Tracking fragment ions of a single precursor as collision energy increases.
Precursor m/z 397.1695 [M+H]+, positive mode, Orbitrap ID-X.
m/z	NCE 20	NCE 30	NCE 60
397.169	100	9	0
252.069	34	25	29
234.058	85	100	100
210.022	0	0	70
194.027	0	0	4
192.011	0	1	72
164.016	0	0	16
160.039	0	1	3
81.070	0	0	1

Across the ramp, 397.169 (C21H25N4O2S+) is the base peak at the low end and 234.058 (C12H12NO2S+) at the high end.
FRAGMENTS	234.058 C12H12NO2S+; 192.011 C9H6NO2S+; 164.016 C8H6NOS+
FORMULA	C21H24N4O2S
NAME	2-METHYL-5-PROPYL-3-[4-(PYRIDIN-2-YL)PIPERAZINE-1-CARBONYL]-4H,5H-THIENO[3,2-C]PYRIDIN-4-ONE
SMILES	CCCn1ccc2sc(C)c(C(=O)N3CCN(c4ccccn4)CC3)c2c1=O
